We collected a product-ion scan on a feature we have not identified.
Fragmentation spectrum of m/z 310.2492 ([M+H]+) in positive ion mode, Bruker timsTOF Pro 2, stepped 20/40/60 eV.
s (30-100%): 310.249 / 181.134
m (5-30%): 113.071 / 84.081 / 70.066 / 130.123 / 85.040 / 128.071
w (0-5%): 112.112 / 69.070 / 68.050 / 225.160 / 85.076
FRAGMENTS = 181.134 C10H17N2O+, 130.123 C7H16NO+, 113.071 C5H9N2O+, 84.081 C5H10N+, 70.066 C4H8N+
DIAGNOSTIC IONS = 84.081 = tetrahydropyridinium (piperidine type); 70.066 = pyrrolinium (proline/pyrrolidine immonium)
FORMULA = C17H31N3O2
GROUPS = tertiary amine, urea, piperidine, pyrrolidine
SMILES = CCOC1CCN(C(=O)NC2CCN(C3CCCC3)C2)CC1
